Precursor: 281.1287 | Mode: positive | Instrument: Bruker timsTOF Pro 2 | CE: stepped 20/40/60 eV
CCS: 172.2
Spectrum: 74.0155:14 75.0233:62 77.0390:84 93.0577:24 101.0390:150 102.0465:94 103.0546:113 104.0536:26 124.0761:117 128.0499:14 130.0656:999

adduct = [M+H]+
formula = C17H16N2O2
groups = amide, methoxy, aniline nitrogen, benzene ring, alkyne
name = 2-[(3-ethynylphenyl)amino]-N-(4-methoxyphenyl)acetamide
smiles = C#Cc1cccc(NCC(=O)Nc2ccc(OC)cc2)c1
